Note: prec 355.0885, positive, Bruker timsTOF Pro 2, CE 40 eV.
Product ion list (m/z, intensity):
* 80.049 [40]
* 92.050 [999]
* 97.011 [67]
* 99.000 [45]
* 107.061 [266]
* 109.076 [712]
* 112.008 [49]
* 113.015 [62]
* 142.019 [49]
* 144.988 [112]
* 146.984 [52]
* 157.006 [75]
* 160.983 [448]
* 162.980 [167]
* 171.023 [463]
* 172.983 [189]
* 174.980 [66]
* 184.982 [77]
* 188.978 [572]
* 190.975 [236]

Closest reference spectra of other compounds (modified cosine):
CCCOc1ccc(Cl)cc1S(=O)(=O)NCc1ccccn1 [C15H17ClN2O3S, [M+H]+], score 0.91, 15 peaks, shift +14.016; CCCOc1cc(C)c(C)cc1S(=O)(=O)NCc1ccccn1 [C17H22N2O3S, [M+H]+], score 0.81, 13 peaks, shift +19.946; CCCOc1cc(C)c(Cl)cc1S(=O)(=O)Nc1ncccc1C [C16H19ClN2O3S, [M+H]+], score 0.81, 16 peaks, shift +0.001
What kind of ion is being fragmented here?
[M+H]+
Exact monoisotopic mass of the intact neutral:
354.0805
Possible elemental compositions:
C16H19ClN2O3S (+2.1 ppm), C11H13F3N4O6 (+7.1 ppm), C16H16ClFN2O4 (+8.4 ppm), C13H20ClF5OS (-8.8 ppm); 128 CHNOPSFCl formulas within 10 ppm
Formula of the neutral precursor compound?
C16H19ClN2O3S
Give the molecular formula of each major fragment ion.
188.978 C7H6ClO2S+, 109.076 C6H9N2+, 92.050 C6H6N+
Annotated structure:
C(CC)Oc1cc(C)c(Cl)cc1S(=O)(=O)NCc1ccccn1
